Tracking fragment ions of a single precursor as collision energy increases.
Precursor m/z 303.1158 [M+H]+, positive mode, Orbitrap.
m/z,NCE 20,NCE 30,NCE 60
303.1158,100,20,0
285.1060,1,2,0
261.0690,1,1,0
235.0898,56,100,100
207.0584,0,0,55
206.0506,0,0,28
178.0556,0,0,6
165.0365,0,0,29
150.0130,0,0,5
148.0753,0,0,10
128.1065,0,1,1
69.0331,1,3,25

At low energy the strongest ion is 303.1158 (C16H19N2O2S+), but at high energy 235.0898 (C12H15N2OS+) outgrows it.
- Major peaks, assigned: 235.0898 C12H15N2OS+, 207.0584 C10H11N2OS+, 206.0506 C10H10N2OS+, 69.0331 C4H5O+
- What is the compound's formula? C16H18N2O2S
- Propose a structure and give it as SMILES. CCOc1ccc(-c2nc(NC(=O)C3CC3)sc2C)cc1
